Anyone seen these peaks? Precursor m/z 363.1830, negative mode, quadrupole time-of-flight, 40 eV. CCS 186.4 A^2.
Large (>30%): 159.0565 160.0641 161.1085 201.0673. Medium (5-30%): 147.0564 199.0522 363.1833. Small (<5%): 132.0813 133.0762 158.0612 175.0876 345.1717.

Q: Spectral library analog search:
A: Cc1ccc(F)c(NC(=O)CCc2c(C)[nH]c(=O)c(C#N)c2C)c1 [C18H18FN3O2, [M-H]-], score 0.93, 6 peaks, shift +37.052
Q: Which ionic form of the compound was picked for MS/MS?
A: [M-H]-
Q: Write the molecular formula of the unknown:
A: C21H24N4O2
Q: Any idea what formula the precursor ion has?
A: C21H23N4O2-
Q: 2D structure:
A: Cc1[nH]c(=O)c(C#N)c(C)c1CCC(=O)Nc1cccc(N2CCCC2)c1
